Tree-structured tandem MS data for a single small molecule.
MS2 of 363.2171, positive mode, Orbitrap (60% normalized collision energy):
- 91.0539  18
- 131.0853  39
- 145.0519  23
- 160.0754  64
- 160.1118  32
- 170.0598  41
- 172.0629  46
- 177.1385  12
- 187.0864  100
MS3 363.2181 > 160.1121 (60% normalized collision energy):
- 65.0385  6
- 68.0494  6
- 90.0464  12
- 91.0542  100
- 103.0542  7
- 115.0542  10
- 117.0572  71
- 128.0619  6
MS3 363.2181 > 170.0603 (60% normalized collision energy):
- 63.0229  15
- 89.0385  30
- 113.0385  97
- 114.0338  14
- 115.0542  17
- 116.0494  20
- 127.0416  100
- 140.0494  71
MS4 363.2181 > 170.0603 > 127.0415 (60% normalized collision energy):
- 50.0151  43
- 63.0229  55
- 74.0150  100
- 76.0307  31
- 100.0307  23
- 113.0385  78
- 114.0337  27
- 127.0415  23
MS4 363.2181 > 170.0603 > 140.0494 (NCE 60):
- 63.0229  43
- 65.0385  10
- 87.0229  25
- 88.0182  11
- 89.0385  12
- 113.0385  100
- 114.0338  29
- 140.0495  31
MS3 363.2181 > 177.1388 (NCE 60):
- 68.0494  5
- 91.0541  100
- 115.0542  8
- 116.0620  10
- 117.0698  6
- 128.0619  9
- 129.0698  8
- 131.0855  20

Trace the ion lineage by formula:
C22H27N4O+ -(C11H13N3O)-> C11H14N+
C22H27N4O+ -(C11H19N3)-> C11H8NO+ -(C2H3O)-> C9H5N+
C22H27N4O+ -(C11H19N3)-> C11H8NO+ -(CH2O)-> C10H6N+
C22H27N4O+ -(C11H10N2O)-> C11H17N2+
Ionization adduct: [M+H]+. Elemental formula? C22H26N4O. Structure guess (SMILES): COc1ccc(-c2[nH]ncc2CN2CC(CN)C(c3ccccc3)C2)cc1.
